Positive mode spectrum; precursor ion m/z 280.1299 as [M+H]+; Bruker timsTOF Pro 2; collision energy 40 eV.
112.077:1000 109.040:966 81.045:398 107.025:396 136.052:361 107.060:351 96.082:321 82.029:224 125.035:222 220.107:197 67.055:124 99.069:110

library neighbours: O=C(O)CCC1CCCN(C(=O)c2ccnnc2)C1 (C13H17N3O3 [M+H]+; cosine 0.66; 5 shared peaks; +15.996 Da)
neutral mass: 279.1219
formula: C13H17N3O4
smiles: O=C(O)CCN(CC1CCCO1)C(=O)c1ccnnc1
